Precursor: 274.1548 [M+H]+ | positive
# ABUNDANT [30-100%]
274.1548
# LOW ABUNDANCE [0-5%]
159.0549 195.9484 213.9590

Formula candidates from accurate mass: C15H19N3O2 (-0.7 ppm), C10H20ClN7 (+2.4 ppm), C8H19N9S (-3.3 ppm); 9 CHNOPSFCl formulas within 5 ppm. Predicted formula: C15H19N3O2. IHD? 8. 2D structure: CCC1COCCN1C(=O)c1ccc2c(c1)ncn2C. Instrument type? Orbitrap ID-X. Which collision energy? NCE 15%.
